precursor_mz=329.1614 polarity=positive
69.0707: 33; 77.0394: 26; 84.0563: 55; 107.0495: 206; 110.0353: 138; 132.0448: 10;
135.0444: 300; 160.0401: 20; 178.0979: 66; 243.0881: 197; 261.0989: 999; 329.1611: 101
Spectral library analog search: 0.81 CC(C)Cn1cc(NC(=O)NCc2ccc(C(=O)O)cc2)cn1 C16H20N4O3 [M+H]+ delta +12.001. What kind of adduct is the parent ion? [M+H]+. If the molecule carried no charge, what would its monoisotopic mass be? 328.1535. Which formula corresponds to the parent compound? C17H20N4O3. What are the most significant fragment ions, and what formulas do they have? 261.0989 C12H13N4O3+; 243.0881 C12H11N4O2+; 135.0444 C8H7O2+; 110.0353 C4H4N3O+; 107.0495 C7H7O+. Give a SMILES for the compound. CC(C1CC1)n1cc(NC(=O)NCc2ccc(C(=O)O)cc2)cn1. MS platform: Bruker timsTOF Pro 2. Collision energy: 20/40/60 eV combined. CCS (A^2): 188.2.
